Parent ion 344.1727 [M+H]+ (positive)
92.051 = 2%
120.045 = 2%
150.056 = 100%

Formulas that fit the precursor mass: C10H27ClN7O2P (+0.5 ppm), C9H23ClFN9O2 (+2.0 ppm), C17H21N5O3 (+2.9 ppm), C15H23F2N5S (+3.5 ppm), C12H21F4N5O2 (+6.7 ppm); 42 CHNOPSFCl formulas within 10 ppm
Proposed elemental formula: C17H21N5O3
Which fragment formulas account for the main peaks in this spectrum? 150.056 C8H8NO2+
2D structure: COc1ccnc(N2CCN(C(=O)c3ccc(C)n(C)c3=O)CC2)n1
Instrument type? Bruker timsTOF Pro 2
Collision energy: 40 eV
Collision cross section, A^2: 176.1
